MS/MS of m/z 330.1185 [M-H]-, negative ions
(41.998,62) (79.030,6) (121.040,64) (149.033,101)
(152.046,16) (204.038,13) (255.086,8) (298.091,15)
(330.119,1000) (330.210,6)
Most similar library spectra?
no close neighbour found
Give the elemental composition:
C13H16F3N5O2
Structural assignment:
COC(C(=O)NCc1cc(C(F)(F)F)nn1C)c1cnn(C)c1
Which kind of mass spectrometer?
Orbitrap ID-X
Collision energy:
NCE 20%
